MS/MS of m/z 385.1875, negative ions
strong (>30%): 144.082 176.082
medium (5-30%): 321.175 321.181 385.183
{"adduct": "[M+HCOO]-", "neutral_mass": "340.1899", "formula": "C19H24N4O2", "groups": "alcohol; urea; benzene ring; pyridine", "smiles": "CN(C)c1ncccc1CNC(=O)N1CCc2ccccc2C1CO", "instrument": "Bruker timsTOF Pro 2", "collision_energy": "20/40 eV combined", "ccs": "196.8"}
